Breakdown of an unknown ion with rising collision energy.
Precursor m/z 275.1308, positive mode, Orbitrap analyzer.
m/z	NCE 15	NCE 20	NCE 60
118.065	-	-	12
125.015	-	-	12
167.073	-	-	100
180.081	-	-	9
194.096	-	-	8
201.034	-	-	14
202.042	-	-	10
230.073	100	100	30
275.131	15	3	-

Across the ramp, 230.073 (C14H13ClN+) is the base peak at the low end and 167.073 (C12H9N+) at the high end.
Which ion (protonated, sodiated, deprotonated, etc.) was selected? [M+H]+. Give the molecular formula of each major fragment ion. 230.073 C14H13ClN+; 201.034 C12H8ClN+; 167.073 C12H9N+; 125.015 C7H6Cl+; 118.065 C8H8N+. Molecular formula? C16H19ClN2. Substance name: Dexchlorpheniramine. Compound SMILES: CN(C)CCC(c1ccc(Cl)cc1)c1ccccn1.
